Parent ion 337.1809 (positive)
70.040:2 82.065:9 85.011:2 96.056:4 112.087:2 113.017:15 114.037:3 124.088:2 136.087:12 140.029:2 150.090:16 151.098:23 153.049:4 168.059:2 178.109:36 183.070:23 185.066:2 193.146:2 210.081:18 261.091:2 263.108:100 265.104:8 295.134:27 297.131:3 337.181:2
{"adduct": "[M+H]+", "formula": "C15H24N6OS", "precursor_ion": "C15H25N6OS+", "fragments": "295.134 C12H19N6OS+, 263.108 C11H15N6S+, 151.098 C7H11N4+, 136.087 C7H10N3+, 113.017 C4H5N2S+", "smiles": "COCCc1nsc(N2CCC(c3nncn3C(C)C)CC2)n1", "instrument": "Bruker timsTOF Pro 2", "collision_energy": "40 eV", "ccs": "173.9"}
